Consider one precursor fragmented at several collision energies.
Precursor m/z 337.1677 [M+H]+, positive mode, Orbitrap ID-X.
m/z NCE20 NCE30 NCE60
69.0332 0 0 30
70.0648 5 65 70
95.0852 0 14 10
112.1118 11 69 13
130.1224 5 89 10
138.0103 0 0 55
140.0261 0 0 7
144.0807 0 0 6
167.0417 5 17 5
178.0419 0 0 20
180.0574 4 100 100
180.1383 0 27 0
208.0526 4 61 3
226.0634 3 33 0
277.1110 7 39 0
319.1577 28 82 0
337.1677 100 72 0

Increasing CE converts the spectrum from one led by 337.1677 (C18H26ClN2O2+) to one led by 180.0574 (C10H11ClN+).
- Assign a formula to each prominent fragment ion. 319.1577 C18H24ClN2O+; 277.1110 C15H18ClN2O+; 208.0526 C11H11ClNO+; 180.1383 C11H18NO+; 180.0574 C10H11ClN+; 178.0419 C10H9ClN+; 138.0103 C7H5ClN+; 130.1224 C7H16NO+
- Composition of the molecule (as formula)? C18H25ClN2O2
- What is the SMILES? CC(O)CC1CCCN1C(=O)C1CCN(c2ccccc2Cl)C1
- Putative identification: 1-{1-[1-(2-chlorophenyl)pyrrolidine-3-carbonyl]pyrrolidin-2-yl}propan-2-ol
